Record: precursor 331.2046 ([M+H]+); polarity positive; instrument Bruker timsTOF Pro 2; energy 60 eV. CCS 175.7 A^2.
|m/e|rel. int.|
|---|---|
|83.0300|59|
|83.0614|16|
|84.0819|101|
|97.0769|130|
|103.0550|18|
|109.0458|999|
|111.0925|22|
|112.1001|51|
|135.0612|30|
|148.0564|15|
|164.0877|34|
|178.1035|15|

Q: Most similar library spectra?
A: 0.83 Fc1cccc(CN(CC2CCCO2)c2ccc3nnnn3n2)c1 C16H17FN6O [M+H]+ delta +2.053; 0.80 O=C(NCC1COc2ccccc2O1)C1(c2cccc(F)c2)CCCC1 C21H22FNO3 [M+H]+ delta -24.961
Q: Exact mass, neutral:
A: 330.1968
Q: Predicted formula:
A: C17H23FN6
Q: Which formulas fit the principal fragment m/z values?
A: 109.0458 C7H6F+, 97.0769 C5H9N2+, 84.0819 C5H10N+
Q: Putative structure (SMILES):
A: C1CN(Cc2cccc(F)c2)CCN1C(C)c1nnnn1C1CC1
